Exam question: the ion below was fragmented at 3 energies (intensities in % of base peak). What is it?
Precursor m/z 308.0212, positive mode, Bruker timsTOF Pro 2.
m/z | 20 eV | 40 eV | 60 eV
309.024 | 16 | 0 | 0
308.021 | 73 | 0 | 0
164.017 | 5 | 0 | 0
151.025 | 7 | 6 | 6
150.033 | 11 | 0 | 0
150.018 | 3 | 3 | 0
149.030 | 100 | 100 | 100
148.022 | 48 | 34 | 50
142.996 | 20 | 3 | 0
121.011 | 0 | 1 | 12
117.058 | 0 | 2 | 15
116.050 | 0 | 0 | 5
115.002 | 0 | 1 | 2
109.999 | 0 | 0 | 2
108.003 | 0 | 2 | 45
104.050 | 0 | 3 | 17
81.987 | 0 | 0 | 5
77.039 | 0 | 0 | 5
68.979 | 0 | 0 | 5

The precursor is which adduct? [M+H]+. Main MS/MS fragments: 149.030 C8H7NS+; 148.022 C8H6NS+; 142.996 C6H4FOS+; 121.011 C7H5S+; 108.003 C6H4S+. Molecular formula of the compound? C14H10FNO2S2. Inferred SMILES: O=S(=O)(Cc1nc2ccccc2s1)c1ccc(F)cc1.
